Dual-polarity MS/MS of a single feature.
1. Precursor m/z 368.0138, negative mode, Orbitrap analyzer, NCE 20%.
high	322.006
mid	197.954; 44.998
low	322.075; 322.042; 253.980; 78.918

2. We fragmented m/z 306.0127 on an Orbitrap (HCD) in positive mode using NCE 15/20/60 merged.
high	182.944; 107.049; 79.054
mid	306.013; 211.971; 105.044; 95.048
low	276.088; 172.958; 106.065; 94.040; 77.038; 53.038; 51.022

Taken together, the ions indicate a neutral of 323.0156 from 368.0138 as [M+HCOO]-, 323.0160 from 306.0127 as [M+H-H2O]+.
FORMULA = C14H14BrNO3
FRAGMENTS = from the [M+H-H2O]+ precursor, 211.971 C8H7BrNO+; 182.944 C7H4BrO+; 107.049 C7H7O+; 95.048 C6H7O+; 79.054 C6H7+
SMILES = O=C(NCCC(O)c1ccoc1)c1cccc(Br)c1
